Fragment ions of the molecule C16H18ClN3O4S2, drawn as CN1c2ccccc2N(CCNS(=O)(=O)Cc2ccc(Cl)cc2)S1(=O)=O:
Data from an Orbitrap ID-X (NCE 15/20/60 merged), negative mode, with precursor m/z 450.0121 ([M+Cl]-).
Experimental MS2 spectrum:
112.985 4
117.045 16
167.999 10
183.022 100
414.035 31
